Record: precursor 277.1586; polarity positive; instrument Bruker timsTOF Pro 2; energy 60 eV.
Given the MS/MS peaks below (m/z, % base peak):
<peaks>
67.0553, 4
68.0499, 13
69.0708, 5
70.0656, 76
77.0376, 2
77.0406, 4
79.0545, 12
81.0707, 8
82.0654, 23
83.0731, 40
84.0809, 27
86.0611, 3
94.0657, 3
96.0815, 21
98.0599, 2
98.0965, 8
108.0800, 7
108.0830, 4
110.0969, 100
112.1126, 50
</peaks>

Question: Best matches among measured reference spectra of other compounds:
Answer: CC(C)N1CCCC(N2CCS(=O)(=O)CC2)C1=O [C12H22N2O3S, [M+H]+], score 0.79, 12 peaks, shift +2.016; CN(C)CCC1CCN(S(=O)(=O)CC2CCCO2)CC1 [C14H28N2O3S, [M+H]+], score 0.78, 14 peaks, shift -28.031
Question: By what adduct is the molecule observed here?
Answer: [M+H]+
Question: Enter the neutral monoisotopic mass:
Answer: 276.1508
Question: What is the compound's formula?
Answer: C12H24N2O3S
Question: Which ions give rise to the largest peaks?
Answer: 112.1126 C7H14N+; 110.0969 C7H12N+; 84.0809 C5H10N+; 83.0731 C5H9N+; 70.0656 C4H8N+
Question: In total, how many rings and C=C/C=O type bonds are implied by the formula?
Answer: 2
Question: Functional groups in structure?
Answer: sulfonamide, morpholine, long alkyl chain
Question: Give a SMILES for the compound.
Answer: CC1CN(S(=O)(=O)N2CCCCCCC2)CCO1
Question: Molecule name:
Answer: 1-[(2-methylmorpholin-4-yl)sulfonyl]azocane
